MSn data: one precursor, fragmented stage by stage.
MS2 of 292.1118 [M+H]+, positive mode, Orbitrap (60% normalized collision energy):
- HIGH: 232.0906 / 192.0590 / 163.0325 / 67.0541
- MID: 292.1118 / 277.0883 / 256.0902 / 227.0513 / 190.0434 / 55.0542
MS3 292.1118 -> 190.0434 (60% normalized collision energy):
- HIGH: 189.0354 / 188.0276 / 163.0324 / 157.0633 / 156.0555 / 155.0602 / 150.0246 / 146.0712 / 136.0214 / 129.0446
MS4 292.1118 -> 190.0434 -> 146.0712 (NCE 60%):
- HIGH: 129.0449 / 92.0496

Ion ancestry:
C14H18N3O2S+ -(C5H10O2)-> C9H8N3S+ -(CS)-> C8H8N3+
Q: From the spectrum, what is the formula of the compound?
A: C14H17N3O2S
Q: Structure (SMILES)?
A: CCc1cc2c(N3CC(C)C(C(=O)O)C3)ncnc2s1
